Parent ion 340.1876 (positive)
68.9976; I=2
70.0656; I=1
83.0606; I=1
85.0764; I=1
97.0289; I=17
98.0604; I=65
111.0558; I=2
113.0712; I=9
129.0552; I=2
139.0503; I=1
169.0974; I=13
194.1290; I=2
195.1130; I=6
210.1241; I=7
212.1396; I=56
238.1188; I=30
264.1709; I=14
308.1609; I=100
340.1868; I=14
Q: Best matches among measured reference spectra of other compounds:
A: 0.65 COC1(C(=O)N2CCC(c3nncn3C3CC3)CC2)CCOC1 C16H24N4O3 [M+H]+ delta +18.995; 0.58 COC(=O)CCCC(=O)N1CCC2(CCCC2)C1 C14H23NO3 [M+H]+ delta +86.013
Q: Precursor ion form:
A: [M+H]+
Q: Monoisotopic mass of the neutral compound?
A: 339.1794
Q: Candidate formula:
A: C16H25N3O5
Q: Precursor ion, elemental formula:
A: C16H26N3O5+
Q: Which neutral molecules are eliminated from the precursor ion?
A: CH4O (methanol) to 308.1609
Q: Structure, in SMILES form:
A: CCC(C(=O)OC)C(=O)N1CCN(C(=O)C(=O)N2CCCC2)CC1
Q: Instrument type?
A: Bruker timsTOF Pro 2
Q: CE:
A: 20/40/60 eV combined
